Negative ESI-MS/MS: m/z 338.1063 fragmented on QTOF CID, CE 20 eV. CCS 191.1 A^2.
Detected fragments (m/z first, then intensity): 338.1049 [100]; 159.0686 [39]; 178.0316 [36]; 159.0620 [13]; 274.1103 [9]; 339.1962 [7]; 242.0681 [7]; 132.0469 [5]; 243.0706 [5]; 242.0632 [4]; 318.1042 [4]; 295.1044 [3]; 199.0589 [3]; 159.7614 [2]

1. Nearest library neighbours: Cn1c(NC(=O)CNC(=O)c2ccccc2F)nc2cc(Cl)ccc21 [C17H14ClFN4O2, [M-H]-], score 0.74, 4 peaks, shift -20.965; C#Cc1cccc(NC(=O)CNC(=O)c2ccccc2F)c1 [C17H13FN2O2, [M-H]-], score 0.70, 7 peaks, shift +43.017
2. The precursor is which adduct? [M-H]-
3. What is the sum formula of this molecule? C17H14FN5O2
4. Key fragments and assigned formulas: 274.1103 C16H12N5-, 242.0681 C11H8N5O2-, 178.0316 C9H5FNO2-
5. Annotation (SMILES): c1ccc(NC(=O)CNC(=O)c2ccccc2F)cc1-n1cnnc1
